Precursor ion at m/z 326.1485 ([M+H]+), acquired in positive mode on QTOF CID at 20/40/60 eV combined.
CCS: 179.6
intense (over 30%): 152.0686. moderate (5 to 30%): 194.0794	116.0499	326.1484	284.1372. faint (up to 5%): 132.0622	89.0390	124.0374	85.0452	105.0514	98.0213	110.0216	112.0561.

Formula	C16H18F3N3O
Smiles	FC(F)(F)C1CCC(NCc2ccc(C#N)cc2)CN1C(C)=O
